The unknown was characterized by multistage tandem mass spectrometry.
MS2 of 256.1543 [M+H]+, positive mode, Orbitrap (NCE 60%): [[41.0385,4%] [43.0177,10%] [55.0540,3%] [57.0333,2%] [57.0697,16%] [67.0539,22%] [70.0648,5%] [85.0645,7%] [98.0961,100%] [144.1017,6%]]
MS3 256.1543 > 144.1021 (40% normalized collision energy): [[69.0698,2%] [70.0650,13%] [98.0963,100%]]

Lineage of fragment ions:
C13H22NO4+ -(C6H8O2)-> C7H14NO2+
Empirical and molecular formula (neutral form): C13H21NO4. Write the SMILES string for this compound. CC1CCCN(C(=O)C2CCCOC2)C1C(=O)O.
